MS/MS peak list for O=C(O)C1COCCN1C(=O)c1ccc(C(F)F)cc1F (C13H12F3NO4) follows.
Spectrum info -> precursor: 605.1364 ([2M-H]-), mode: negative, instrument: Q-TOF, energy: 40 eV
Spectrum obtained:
125.021   2 (C7H3F2-), 145.027   67 (C7H4F3-), 188.051   5 (C11H7FNO-), 189.017   84, 194.042   19 (C10H6F2NO-), 195.026   2 (C10H5F2O2-), 208.058   88 (C11H8F2NO-), 238.068   71 (C12H10F2NO2-), 302.065   100 (C13H11F3NO4-)
CCS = 220.0
